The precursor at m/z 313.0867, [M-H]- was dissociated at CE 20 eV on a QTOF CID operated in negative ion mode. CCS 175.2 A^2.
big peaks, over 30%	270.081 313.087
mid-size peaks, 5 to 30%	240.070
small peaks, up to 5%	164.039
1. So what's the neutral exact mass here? 314.0936
2. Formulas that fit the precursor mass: C13H18N2O5S (+1.1 ppm), C13H18F4O2S (-7.6 ppm), C9H11F5N6O (+8.0 ppm); 63 CHNOPSFCl formulas within 10 ppm
3. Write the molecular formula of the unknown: C13H18N2O5S
4. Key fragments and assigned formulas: 270.081 C12H16NO4S-, 240.070 C11H14NO3S-
5. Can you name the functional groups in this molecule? amide, methoxy, sulfonamide, benzene ring
6. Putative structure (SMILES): c1(OC)ccc(S(=O)(=O)NCC2CCOC2)cc1C(N)=O
